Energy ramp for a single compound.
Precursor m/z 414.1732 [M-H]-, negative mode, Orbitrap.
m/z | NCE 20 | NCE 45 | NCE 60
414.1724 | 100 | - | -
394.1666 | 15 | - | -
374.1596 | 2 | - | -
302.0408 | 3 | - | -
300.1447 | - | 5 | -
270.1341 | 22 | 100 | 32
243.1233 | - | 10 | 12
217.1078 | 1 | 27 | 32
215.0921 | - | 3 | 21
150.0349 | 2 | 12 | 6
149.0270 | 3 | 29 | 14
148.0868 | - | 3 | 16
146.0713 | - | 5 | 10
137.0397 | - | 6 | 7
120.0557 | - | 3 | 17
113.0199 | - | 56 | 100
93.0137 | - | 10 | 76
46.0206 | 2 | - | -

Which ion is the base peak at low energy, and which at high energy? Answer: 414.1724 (C21H22F2N5O2-) and 113.0199 (C6H3F2-), respectively.
Which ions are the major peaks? 394.1666 C21H21FN5O2-; 270.1341 C14H16N5O-; 243.1233 C13H15N4O-; 217.1078 C11H13N4O-; 215.0921 C11H11N4O-; 148.0868 C8H10N3-; 146.0713 C8H8N3-; 113.0199 C6H3F2-
Molecular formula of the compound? C21H23F2N5O2
Compound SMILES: C(=O)(CCc1c(C)nn(-c2nc(=O)c(C)c(C)[nH]2)c1C)NCc1c(F)cccc1F
